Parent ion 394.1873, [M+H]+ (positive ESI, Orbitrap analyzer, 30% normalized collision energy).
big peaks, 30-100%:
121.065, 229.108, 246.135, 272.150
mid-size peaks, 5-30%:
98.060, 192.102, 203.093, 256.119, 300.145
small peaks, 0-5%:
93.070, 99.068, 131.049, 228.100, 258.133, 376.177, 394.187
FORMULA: C21H23N5O3
SMILES: CC(Oc1ccccc1)C(=O)NCCn1nc(-c2cccnc2)n(C2CC2)c1=O
